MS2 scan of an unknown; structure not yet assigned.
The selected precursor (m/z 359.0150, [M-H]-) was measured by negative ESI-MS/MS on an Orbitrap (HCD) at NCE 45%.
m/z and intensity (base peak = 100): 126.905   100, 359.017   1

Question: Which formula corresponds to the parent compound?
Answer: C14H17IO3
Question: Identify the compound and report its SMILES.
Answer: C(c1ccc(I)c(O)c1)(C1CC1)C(C)C(=O)OC
